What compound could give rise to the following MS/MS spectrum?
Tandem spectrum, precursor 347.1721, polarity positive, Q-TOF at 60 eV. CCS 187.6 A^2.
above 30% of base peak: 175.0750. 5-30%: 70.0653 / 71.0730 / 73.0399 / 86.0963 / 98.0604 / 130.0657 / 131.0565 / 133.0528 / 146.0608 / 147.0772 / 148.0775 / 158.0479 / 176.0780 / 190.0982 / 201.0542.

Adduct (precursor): [M+H]+. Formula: C17H22N4O4. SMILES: CC(C)C(NC(=O)OC)C(=O)Nc1cc(-c2ccccc2OC)n[nH]1.
